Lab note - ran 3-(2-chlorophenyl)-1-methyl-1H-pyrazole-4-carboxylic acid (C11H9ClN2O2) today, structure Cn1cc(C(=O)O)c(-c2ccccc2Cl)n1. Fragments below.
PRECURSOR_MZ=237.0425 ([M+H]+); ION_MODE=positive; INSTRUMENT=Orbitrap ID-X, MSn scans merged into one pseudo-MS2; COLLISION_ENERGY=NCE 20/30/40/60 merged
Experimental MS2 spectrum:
m/z, Intensität (%), Zuordnung
42.0339, 10, 
122.9995, 8, 
150.0105, 10, 
178.0054, 13, 
184.0631, 10, C11H8N2O+
193.0526, 46, C10H10ClN2+
219.0319, 100, C11H8ClN2O+
237.0425, 51, C11H10ClN2O2+
